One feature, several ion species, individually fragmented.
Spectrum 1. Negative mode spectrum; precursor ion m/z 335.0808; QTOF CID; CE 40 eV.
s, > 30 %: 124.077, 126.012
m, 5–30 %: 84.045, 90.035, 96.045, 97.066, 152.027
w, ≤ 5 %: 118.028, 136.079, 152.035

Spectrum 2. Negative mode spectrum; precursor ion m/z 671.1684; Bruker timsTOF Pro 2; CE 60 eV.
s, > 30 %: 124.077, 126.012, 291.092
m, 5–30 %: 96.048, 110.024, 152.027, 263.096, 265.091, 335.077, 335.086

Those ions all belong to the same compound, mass 336.0881 from 335.0808 as [M-H]-; 336.0878 from 671.1684 as [2M-H]-.
Q: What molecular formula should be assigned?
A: C16H17ClN2O4
Q: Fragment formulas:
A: from the [M-H]- precursor, 126.012 C6H5ClN-; 124.077 C7H10NO-; 97.066 C6H9O-; 90.035 C6H4N-; 84.045 C4H6NO-
Q: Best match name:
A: 2-{[1-(2-chlorophenyl)-2-oxopiperidin-3-yl]carbamoyl}cyclopropane-1-carboxylic acid
Q: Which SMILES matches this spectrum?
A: N1(c2ccccc2Cl)CCCC(NC(=O)C2CC2C(=O)O)C1=O
